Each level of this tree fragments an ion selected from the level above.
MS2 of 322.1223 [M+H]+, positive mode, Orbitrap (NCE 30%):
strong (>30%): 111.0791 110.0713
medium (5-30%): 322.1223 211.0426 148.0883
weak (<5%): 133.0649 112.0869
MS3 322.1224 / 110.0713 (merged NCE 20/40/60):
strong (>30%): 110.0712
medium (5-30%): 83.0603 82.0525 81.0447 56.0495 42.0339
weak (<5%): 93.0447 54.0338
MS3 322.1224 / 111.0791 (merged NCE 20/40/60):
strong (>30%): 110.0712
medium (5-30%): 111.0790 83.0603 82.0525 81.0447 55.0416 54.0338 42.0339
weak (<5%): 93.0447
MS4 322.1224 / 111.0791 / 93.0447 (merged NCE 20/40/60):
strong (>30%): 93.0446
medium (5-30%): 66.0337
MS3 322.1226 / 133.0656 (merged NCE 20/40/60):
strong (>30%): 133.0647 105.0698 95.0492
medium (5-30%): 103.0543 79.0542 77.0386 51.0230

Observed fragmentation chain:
C15H20N3O3S+, minus C10H12O3S gives C5H8N3+
C15H20N3O3S+, minus C10H11O3S gives C5H9N3+, minus H4N gives C5H5N2+
C15H20N3O3S+, minus C6H11N3O2S gives C9H9O+
Give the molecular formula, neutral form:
C15H19N3O3S
Which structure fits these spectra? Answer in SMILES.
CN(c1ccn(C)n1)S(=O)(=O)c1ccc2c(c1)CC(C)(C)O2
